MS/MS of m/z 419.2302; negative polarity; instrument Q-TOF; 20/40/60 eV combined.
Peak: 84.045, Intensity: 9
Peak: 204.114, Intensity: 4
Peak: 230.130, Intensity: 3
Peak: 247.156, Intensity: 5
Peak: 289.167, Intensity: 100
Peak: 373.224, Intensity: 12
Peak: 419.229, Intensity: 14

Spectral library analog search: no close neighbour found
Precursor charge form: [M+HCOO]-
Composition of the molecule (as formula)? C20H30N4O3
Can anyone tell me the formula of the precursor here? C21H31N4O5-
Which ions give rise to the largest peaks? 373.224 C20H29N4O3-, 289.167 C15H21N4O2-, 84.045 C4H6NO-
What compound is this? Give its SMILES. Cn1cncc1C1CN(C(=O)CC2(O)CCCC2)CC1CNC(=O)C1CC1
